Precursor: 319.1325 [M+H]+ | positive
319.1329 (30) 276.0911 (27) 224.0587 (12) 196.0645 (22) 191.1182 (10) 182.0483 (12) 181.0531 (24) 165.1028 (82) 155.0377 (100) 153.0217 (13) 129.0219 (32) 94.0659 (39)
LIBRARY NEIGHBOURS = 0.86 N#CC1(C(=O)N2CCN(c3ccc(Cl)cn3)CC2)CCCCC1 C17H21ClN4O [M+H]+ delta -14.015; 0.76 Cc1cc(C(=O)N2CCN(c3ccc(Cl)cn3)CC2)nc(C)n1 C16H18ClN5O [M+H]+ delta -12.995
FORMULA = C16H19ClN4O
PRECURSOR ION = C16H20ClN4O+
SMILES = N#CC1(C(=O)N2CCN(c3ccc(Cl)cn3)CC2)CCCC1
NAME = 1-[4-(5-chloropyridin-2-yl)piperazine-1-carbonyl]cyclopentane-1-carbonitrile
INSTRUMENT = Bruker timsTOF Pro 2
COLLISION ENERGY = 40 eV
CCS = 168.8
